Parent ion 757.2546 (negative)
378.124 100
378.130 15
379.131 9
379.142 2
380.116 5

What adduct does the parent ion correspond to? [2M-H]-
Neutral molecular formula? C16H21N5O4S
Product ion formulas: 378.124 C16H20N5O4S-
Instrument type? Bruker timsTOF Pro 2
Energy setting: 20 eV
CCS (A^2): 260.9
